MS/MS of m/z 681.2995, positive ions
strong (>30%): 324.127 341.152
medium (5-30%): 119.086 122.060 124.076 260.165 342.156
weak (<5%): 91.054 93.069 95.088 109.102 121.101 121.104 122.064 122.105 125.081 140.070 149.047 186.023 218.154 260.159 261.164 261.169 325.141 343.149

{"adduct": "[2M+H]+", "formula": "C16H24N2O4S", "fragments": "341.152 C16H25N2O4S+, 324.127 C16H22NO4S+, 124.076 C7H10NO+", "smiles": "COc1ccc(S(N)(=O)=O)cc1NC(=O)CCC1CCCCC1", "instrument": "Bruker timsTOF Pro 2", "collision_energy": "stepped 20/40/60 eV", "ccs": "257.8"}
